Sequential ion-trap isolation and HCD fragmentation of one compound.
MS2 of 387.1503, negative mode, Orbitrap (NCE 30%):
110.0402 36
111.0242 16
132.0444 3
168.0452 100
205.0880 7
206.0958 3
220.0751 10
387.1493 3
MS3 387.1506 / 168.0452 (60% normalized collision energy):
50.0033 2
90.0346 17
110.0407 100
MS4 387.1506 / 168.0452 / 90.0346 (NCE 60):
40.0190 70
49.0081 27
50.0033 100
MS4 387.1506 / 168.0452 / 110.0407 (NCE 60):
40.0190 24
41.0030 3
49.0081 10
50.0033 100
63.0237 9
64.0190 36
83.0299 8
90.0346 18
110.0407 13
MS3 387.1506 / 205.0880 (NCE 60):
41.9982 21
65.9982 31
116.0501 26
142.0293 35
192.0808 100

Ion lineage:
C24H20FN2O2-, minus C13H14FNO gives C11H6NO-
1. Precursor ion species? [M-H]-
2. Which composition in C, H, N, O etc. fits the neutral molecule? C24H21FN2O2
3. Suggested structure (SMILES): O=C(COc1ccc(F)cc1)NCC(c1ccccc1)c1c[nH]c2ccccc12
